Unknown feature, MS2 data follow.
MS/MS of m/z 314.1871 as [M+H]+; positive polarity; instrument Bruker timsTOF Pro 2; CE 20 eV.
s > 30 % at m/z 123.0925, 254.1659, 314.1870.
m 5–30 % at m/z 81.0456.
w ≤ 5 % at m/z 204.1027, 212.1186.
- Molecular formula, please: C18H23N3O2
- Suggested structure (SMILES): COC(=O)C1CCN(Cc2ccn(C(C)C)n2)c2ccccc21
